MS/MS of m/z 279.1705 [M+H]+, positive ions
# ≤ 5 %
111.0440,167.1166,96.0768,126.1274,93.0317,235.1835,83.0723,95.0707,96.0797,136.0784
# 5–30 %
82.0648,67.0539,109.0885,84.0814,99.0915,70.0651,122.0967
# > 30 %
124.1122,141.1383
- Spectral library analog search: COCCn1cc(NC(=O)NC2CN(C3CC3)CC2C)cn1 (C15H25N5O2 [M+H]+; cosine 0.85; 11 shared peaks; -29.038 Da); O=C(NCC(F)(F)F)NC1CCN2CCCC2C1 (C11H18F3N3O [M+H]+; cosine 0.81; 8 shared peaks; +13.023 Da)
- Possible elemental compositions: C15H22N2O3 (+0.7 ppm), C8H22N8OS (-1.8 ppm), C14H27ClO3 (-5.9 ppm), C13H19FN6 (-8.3 ppm); 13 CHNOPSFCl formulas within 10 ppm
- Neutral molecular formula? C15H22N2O3
- Are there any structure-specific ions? 70.0651 = pyrrolinium (proline/pyrrolidine immonium)
- Functional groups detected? carboxylic acid, amide, tertiary amine, pyrrolidine
- Structure, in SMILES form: CC1CN(C2CC2)CC1NC(=O)C1(C(=O)O)CC=CC1
- Instrument: Bruker timsTOF Pro 2
- Which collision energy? 40 eV
- CCS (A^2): 163.8
